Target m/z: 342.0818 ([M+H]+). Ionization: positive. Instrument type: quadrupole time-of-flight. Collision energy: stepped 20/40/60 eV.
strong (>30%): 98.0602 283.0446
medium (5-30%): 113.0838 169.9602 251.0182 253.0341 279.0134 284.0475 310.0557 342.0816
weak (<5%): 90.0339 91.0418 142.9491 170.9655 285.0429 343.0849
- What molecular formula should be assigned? C14H20BrN3O2
- Deduced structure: CNC(=O)C1(COC)CCCN1Cc1ccc(Br)cn1
